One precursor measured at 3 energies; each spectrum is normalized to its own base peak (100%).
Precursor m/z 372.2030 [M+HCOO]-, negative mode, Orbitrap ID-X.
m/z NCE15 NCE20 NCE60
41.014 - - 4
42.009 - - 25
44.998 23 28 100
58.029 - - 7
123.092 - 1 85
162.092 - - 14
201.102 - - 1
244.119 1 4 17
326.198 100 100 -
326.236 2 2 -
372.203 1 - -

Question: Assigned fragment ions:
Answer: 326.198 C18H24N5O-; 244.119 C12H14N5O-; 162.092 C10H12NO-
Question: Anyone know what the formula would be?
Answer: C18H25N5O
Question: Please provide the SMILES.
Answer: n1nnc(CNC(=O)CCCc2ccccc2)n1C1CCCCC1
